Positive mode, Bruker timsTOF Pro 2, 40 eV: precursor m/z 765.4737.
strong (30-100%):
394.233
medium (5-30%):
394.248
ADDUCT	[2M+Na]+
FORMULA	C19H29N7O
FRAGMENTS	394.233 C19H29N7NaO+
RDBE	9
